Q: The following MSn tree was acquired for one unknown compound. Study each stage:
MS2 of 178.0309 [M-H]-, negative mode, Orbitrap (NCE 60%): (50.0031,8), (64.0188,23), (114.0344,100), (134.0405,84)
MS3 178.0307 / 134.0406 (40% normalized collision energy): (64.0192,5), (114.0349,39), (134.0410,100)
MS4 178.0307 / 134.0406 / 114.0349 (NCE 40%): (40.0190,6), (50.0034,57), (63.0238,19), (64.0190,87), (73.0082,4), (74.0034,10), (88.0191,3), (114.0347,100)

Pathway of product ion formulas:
C9H5FNO2-, minus CO2 gives C8H5FN-, minus FH gives C8H4N-
Question: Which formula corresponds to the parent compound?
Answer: C9H6FNO2
Question: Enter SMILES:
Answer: O=C(O)c1cc2cc(F)ccc2[nH]1
Question: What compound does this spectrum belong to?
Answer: 5-Fluoroindole-2-carboxylic acid
